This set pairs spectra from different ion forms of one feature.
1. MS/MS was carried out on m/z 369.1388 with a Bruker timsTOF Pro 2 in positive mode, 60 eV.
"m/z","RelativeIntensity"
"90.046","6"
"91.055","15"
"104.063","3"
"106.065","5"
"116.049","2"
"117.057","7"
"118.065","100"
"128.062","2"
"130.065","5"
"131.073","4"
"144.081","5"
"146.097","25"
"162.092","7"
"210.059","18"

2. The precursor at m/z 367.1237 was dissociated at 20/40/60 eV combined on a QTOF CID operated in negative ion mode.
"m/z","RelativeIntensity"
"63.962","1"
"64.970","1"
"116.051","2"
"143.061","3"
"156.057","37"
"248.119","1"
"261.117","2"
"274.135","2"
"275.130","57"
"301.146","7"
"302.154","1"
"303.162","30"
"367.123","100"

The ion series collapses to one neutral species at 368.1315 from 369.1388 as [M+H]+, 368.1310 from 367.1237 as [M-H]-.
FORMULA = C19H20N4O2S
FRAGMENTS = from the [M-H]- precursor, 303.162 C19H19N4-; 301.146 C19H17N4-; 275.130 C17H15N4-; 156.057 C9H6N3-
SMILES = Cc1ccc2ncnc(NCc3ccc(N4CCCS4(=O)=O)cc3)c2c1
